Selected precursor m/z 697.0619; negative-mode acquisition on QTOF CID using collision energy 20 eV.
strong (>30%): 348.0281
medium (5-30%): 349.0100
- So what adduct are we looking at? [2M-H]-
- Formula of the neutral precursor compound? C12H10F3N3O4S
- Best-matching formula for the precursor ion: C24H19F6N6O8S2-
